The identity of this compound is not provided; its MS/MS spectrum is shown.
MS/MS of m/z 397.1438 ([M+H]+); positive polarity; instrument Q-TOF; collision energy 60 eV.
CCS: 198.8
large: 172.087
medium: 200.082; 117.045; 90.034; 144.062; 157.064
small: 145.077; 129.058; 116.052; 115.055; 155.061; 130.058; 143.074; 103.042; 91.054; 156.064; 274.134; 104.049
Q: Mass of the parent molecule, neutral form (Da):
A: 396.1353
Q: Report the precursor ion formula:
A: C21H22ClN4O2+
Q: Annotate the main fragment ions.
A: 200.082 C11H10N3O+, 172.087 C10H10N3+, 129.058 C9H7N+, 90.034 C6H4N+
Q: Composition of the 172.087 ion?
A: C10H10N3+
Q: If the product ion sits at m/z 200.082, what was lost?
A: C10H12ClNO
Q: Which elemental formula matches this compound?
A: C21H21ClN4O2
Q: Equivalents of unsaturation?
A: 13
Q: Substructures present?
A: amide; benzene ring; morpholine; aryl chloride
Q: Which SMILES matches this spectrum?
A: CCc1nc(-c2ccc(C(=O)N3CCOC(c4ccccc4Cl)C3)cc2)n[nH]1
Q: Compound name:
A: 2-(2-chlorophenyl)-4-[4-(5-ethyl-1H-1,2,4-triazol-3-yl)benzoyl]morpholine
